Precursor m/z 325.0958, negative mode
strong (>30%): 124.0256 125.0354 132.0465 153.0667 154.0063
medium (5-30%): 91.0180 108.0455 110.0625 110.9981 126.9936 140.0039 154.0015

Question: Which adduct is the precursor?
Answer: [M-H]-
Question: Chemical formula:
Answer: C15H19ClN2O4
Question: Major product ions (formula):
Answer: 154.0063 C7H5ClNO-, 153.0667 C7H9N2O2-, 132.0465 C8H6NO-, 125.0354 C5H5N2O2-, 110.0625 C6H8NO-
Question: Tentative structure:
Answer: COc1ccc(Cl)cc1CNC(=O)CN1CCCC1C(=O)O
Question: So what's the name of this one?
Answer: 1-({[(5-chloro-2-methoxyphenyl)methyl]carbamoyl}methyl)pyrrolidine-2-carboxylic acid
Question: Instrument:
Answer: Bruker timsTOF Pro 2
Question: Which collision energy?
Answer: 60 eV
Question: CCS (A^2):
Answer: 245.6
